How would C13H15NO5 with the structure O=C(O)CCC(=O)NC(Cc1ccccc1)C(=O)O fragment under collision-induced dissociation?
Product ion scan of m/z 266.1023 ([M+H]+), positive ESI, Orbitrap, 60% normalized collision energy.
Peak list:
strong (>30%): 103.054 120.080
medium (5-30%): 55.018 73.028 79.054 93.069 101.023
weak (<5%): 45.033 91.054 107.049 156.080
